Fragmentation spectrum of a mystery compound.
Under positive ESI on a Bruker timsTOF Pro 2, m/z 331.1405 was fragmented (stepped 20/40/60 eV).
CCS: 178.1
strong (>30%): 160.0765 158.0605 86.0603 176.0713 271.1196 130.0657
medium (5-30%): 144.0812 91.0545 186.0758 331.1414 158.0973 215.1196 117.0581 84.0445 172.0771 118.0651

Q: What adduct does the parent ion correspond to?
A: [M+H]+
Q: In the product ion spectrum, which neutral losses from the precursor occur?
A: C2H4O2 (acetic acid) to 271.1196
Q: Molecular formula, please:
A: C16H18N4O4
Q: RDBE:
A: 10
Q: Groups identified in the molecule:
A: carboxylic acid, amide, benzene ring, morpholine
Q: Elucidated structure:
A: Cc1cccc(-n2cc(C(=O)N3CCOCC3CC(=O)O)nn2)c1
